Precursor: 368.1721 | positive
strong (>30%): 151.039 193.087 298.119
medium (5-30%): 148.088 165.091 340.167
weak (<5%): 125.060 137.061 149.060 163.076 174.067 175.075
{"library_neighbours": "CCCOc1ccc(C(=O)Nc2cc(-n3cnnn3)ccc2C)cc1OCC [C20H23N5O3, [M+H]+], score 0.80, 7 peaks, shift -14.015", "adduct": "[M+H]+", "formula": "C19H21N5O3", "rdbe": "12", "groups": "amide; methoxy; benzene ring", "smiles": "O=C(Nc1cc(-n2cnnn2)ccc1C)c1ccc(OC)cc1OCCC", "instrument": "Bruker timsTOF Pro 2", "collision_energy": "20 eV", "ccs": "270.2"}
